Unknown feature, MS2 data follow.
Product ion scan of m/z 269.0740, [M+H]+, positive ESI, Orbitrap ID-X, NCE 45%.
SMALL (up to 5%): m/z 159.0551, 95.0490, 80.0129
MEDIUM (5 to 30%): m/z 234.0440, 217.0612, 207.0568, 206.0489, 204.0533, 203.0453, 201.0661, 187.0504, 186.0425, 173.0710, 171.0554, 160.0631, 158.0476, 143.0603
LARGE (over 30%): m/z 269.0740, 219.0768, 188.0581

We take [M+H]+, so the intact neutral weighs 269.0740 - 1.0073 = 268.0667 Da.
My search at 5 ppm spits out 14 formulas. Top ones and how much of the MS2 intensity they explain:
C15H12N2OS -1.2 ppm, 22%
C7H16N4O3S2 +1.3 ppm, 18%
C12H10F2N2O3 +2.9 ppm, 99%
C10H12F4N2S +3.7 ppm, 29%
C8H9FN8S +4.6 ppm, 4%
m/z 171.0554 is explained by C12H10F2N2O3 as C10H7N2O+; no subformula of C10H12F4N2S matches it.
Fragment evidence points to C12H10F2N2O3; deviation +2.9 ppm, 8 rings plus double bonds.
Assign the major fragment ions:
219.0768 C11H11N2O3+, loss of CF2
204.0533 C10H8N2O3+, loss of C2H3F2
203.0453 C10H7N2O3+, loss of C2H4F2
201.0661 C11H9N2O2+, loss of CH2F2O
188.0581 C10H8N2O2+, loss of C2H3F2O
186.0425 C10H6N2O2+, loss of C2H5F2O
173.0710 C10H9N2O+, loss of C2H2F2O2
171.0554 C10H7N2O+, loss of C2H4F2O2
160.0631 C9H8N2O+, loss of C3H3F2O2
Rough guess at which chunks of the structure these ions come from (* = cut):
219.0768 *Oc1ccc(-c2ccc(=O)[nH]n2)cc1OC
204.0533 *Oc1ccc(-c2ccc(=O)[nH]n2)cc1O*
203.0453 *Oc1ccc(-c2ccc(=O)[nH]n2)cc1O*
201.0661 *c1ccc(-c2ccc(=O)[nH]n2)cc1OC
The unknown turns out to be zardaverine; its formula is C12H10F2N2O3 and its SMILES is [nH]1nc(-c2ccc(OC(F)F)c(OC)c2)ccc1=O.
